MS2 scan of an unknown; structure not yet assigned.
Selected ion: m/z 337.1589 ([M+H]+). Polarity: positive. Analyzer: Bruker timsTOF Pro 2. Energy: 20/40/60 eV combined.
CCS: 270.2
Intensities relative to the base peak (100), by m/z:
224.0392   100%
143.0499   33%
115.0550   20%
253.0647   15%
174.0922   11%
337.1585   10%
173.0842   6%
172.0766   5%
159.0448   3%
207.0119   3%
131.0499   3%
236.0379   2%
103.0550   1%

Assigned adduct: [M+H]+. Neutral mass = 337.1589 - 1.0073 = 336.1516 Da.
formula_candidates=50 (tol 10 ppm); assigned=C17H24N2O3S; error=+2.6 ppm; rdbe=7
Peak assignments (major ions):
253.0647 C11H13N2O3S+, loss of C6H12
224.0392 C10H10NO3S+, loss of C7H15N
174.0922 C11H12NO+, loss of C6H13NO2S
143.0499 C10H7O+, loss of C7H18N2O2S
115.0550 C9H7+, loss of C8H18N2O3S
Interpreted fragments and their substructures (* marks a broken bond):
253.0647 *CN(*)C(=O)c1cc2c(c(S(N)(=O)=O)c1)CCC2
224.0392 *C(=O)c1cc2c(c(S(N)(=O)=O)c1)CCC2
143.0499 *C(=O)c1cc(*)c2c(c1)CCC2
115.0550 *c1cc(*)c2c(c1)CCC2
These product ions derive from CC1(C)CN(C(=O)c2cc3c(c(S(N)(=O)=O)c2)CCC3)C1(C)C, molecular formula C17H24N2O3S.
